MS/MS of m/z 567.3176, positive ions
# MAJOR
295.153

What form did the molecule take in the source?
[2M+Na]+
So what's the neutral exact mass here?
272.1637
Identify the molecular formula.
C15H20N4O
Fragmentation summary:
295.153 C15H20N4NaO+
Can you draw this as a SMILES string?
Cc1cc(C)cc(C(C)NC(=O)Nc2ccn(C)n2)c1
Instrument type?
Bruker timsTOF Pro 2
CE:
stepped 20/40/60 eV
Collision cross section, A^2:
244.2
